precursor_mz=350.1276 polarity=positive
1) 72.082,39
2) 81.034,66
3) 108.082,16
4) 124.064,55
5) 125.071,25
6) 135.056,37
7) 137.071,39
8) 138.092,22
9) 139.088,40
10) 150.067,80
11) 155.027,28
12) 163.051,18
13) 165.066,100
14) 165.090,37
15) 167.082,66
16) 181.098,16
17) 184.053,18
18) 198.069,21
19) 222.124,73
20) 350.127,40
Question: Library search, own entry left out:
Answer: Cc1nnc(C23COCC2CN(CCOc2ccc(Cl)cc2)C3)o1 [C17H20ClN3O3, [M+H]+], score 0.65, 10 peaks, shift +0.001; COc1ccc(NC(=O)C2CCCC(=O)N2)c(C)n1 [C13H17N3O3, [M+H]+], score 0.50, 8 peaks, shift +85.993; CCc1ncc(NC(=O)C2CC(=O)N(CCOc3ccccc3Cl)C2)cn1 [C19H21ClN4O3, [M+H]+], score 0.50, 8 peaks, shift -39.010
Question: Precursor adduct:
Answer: [M+H]+
Question: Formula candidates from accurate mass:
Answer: C10H26Cl2N5O2P (+0.6 ppm), C17H20ClN3O3 (+2.9 ppm), C10H14F3N9O2 (-5.5 ppm); 82 CHNOPSFCl formulas within 10 ppm
Question: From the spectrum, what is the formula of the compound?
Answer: C17H20ClN3O3
Question: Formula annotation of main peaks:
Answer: 222.124 C11H16N3O2+; 167.082 C8H11N2O2+; 165.066 C8H9N2O2+; 150.067 C7H8N3O+; 81.034 C5H5O+
Question: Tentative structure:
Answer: Cc1nnc(C23COCC2CN(CCOc2ccccc2Cl)C3)o1
Question: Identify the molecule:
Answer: 2-[(3aS,6aS)-5-[2-(2-chlorophenoxy)ethyl]-hexahydro-1H-furo[3,4-c]pyrrol-3a-yl]-5-methyl-1,3,4-oxadiazole
Question: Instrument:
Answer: Bruker timsTOF Pro 2
Question: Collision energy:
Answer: 40 eV
Question: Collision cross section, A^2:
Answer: 179.5
